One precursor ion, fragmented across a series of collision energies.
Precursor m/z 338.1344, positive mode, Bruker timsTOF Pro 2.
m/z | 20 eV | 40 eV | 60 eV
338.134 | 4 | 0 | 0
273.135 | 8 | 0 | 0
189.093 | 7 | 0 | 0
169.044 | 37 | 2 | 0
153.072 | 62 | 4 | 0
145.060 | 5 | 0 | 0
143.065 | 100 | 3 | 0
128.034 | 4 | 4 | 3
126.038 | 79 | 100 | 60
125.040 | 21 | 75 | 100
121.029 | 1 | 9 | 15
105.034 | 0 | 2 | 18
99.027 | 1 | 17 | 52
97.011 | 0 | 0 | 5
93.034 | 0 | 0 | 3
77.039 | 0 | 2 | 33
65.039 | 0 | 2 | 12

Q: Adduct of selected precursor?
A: [M+H]+
Q: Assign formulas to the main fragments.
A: 153.072 C9H10FO+; 125.040 C7H6FO+; 105.034 C7H5O+; 77.039 C6H5+
Q: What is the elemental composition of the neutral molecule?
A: C16H20FN3O2S
Q: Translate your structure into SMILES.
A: CCOc1ccc(CNC(=O)NCc2ncc(CC)s2)cc1F
Q: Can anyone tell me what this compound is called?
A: 1-[(4-ethoxy-3-fluorophenyl)methyl]-3-[(5-ethyl-1,3-thiazol-2-yl)methyl]urea
